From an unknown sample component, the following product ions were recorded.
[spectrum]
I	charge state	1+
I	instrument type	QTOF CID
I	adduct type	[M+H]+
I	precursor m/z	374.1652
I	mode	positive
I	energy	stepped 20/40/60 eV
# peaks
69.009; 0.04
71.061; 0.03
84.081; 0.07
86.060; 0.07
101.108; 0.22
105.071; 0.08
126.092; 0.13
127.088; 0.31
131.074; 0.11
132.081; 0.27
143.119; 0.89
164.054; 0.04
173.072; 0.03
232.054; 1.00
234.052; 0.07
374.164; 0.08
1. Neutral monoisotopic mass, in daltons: 373.1572
2. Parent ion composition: C18H24N5O2S+
3. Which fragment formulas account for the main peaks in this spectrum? 232.054 C11H10N3OS+; 143.119 C7H15N2O+; 127.088 C6H11N2O+; 126.092 C7H12NO+; 105.071 C8H9+; 101.108 C5H13N2+; 86.060 C4H8NO+; 84.081 C5H10N+
4. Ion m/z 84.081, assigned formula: C5H10N+
5. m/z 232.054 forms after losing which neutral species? C7H14N2O
6. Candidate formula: C18H23N5O2S
7. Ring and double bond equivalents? 10
8. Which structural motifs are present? amide; urea; benzene ring; piperazine
9. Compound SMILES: CC(=O)N1CCN(C(=O)Nc2nnc(-c3cc(C)cc(C)c3)s2)C(C)C1
